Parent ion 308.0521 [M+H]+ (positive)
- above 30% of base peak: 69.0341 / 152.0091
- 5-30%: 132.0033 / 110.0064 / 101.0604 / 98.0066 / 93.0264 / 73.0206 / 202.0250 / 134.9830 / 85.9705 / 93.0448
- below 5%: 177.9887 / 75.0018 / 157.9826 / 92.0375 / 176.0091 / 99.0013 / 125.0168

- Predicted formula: C10H11F2N3O4S
- Composition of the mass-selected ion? C10H12F2N3O4S+
- Major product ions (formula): 177.9887 C4H2F2N3OS+, 101.0604 C5H9O2+, 69.0341 C4H5O+
- Proposed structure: COC(=O)C1CCC(C(=O)Nc2nnc(C(F)F)s2)O1
- Substance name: methyl (2R,5S)-5-{[5-(difluoromethyl)-1,3,4-thiadiazol-2-yl]carbamoyl}oxolane-2-carboxylate
- MS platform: Bruker timsTOF Pro 2
- Which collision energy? 60 eV
- CCS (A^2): 160.1
